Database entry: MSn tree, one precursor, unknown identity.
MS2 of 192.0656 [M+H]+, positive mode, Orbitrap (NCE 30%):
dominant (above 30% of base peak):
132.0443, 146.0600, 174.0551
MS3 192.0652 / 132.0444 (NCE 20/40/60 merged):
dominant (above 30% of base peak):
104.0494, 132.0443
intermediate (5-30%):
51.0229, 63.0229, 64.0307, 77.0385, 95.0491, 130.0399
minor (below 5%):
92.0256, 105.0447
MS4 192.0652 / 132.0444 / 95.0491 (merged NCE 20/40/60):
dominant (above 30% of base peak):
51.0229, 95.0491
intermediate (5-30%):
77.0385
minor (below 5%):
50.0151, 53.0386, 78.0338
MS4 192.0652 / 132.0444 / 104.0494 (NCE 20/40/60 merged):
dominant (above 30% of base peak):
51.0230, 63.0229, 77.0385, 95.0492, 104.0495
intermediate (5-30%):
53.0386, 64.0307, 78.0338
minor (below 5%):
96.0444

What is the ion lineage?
C10H10NO3+, minus C2H4O2 gives C8H6NO+, minus CO gives C7H6N+
Formula	C10H9NO3
Smiles	O=C(O)CCc1nc2ccccc2o1
